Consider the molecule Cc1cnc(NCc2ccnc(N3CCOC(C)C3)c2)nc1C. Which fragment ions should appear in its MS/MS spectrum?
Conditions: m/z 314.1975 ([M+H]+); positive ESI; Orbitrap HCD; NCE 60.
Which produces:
big peaks, >30%: 134.0834 [C8H10N2+], 133.0756 [C8H9N2+], 132.0678 [C8H8N2+], 121.0756 [C7H9N2+]
mid-size peaks, 5-30%: 213.1134 [C12H13N4+], 186.1023 [C11H12N3+], 179.1176 [C10H15N2O+], 176.0942, 148.0992 [C9H12N2+], 147.0913 [C9H11N2+], 146.0835 [C9H10N2+], 145.0757 [C9H9N2+], 136.0865 [C7H10N3+], 135.0914 [C8H11N2+], 131.0600 [C8H7N2+], 124.0865 [C6H10N3+], 119.0600 [C7H7N2+], 106.0648, 92.0491 [C6H6N+], 80.0491 [C5H6N+]
